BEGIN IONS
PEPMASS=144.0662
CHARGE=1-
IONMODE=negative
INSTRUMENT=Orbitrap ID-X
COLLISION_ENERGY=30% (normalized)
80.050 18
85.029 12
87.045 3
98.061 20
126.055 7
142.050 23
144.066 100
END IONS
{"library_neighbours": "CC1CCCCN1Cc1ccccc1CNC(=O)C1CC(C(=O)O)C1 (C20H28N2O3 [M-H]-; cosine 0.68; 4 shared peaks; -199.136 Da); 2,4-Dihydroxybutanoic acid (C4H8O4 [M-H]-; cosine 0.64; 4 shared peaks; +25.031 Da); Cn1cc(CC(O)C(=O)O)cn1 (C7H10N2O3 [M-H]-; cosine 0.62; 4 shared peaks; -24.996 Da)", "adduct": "[M-H]-", "formula": "C6H11NO3", "fragments": "126.055 C6H8NO2-; 98.061 C5H8NO-; 85.029 C4H5O2-; 80.050 C5H6N-", "smiles": "C(=O)(O)C1(C)CC(O)CN1"}
